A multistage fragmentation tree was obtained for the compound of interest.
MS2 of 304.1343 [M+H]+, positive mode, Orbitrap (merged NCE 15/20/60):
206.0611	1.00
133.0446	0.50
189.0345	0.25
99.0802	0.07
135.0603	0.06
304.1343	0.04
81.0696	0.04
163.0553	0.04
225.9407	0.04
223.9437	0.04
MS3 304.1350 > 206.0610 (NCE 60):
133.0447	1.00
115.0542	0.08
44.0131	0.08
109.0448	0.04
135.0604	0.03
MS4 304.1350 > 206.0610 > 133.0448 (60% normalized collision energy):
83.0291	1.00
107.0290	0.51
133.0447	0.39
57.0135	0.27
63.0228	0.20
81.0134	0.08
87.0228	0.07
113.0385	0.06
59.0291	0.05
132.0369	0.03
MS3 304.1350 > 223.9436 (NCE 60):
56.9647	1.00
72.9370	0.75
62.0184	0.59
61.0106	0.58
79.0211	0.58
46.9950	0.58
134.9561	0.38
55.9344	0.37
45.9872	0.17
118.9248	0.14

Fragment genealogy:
C17H19FNO3+ -(C6H10O)-> C11H9FNO2+ -(C2H3NO2)-> C9H6F+
Molecular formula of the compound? C17H18FNO3
SMILES: CC1(NC(=O)c2ccc(-c3ccc(F)cc3)o2)CCOCC1
